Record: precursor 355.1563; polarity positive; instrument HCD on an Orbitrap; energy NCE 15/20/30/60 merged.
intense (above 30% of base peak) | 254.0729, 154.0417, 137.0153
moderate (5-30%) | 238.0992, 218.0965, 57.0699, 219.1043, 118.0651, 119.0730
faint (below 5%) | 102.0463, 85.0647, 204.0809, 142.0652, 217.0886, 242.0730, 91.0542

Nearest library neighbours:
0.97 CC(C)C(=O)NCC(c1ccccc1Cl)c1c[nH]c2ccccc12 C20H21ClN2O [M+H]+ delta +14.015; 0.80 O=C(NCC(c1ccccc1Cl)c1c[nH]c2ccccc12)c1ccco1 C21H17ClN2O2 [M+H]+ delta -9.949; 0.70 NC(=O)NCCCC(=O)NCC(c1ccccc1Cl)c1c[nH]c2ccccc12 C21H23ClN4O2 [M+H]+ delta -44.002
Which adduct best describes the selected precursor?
[M+H]+
Monoisotopic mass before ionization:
354.1499
Formulas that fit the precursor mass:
C16H28F2O2S2 (-2.4 ppm), C21H23ClN2O (-2.4 ppm), C14H22F4N4S (-3.1 ppm), C16H25F3O3S (+3.9 ppm), C14H22N6O3S (+4.6 ppm); 34 CHNOPSFCl formulas within 5 ppm
What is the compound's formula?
C21H23ClN2O
Key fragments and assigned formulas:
254.0729 C16H13ClN+, 154.0417 C8H9ClN+, 137.0153 C8H6Cl+
Structurally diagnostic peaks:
57.0699 = butyl cation
Which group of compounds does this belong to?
Indoles
What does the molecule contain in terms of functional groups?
amide; benzene ring; indole; aryl chloride
In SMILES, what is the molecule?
CC(C)CC(=O)NCC(c1ccccc1Cl)c1c[nH]c2ccccc12
